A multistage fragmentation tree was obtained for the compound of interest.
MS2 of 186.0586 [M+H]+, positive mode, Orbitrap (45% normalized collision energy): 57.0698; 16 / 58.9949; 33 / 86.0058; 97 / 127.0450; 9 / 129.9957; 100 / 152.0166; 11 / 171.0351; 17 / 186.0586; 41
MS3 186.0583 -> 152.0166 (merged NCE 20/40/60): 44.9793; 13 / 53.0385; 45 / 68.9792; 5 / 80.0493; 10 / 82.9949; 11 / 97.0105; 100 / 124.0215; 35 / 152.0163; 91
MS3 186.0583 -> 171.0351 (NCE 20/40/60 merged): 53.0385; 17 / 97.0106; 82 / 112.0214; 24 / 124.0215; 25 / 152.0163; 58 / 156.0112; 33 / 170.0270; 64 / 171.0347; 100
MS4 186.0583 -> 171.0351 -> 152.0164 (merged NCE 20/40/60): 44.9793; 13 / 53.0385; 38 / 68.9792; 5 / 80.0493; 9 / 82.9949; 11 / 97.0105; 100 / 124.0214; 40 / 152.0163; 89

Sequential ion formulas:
C8H12NO2S+ -(CH6O)-> C7H6NOS+
C8H12NO2S+ -(CH3)-> C7H9NO2S+ -(H3O)-> C7H6NOS+
Elemental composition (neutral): C8H11NO2S. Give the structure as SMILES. CC(C)(C)c1ncsc1C(=O)O.
